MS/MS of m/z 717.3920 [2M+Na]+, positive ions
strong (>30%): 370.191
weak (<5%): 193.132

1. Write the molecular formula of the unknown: C19H26FN3O2
2. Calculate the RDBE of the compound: 8
3. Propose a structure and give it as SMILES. CCCNC(=O)C1CCCN(C(=O)NC2CCc3cc(F)ccc32)C1
4. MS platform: Bruker timsTOF Pro 2
5. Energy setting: 20/40/60 eV combined
6. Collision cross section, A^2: 266.3
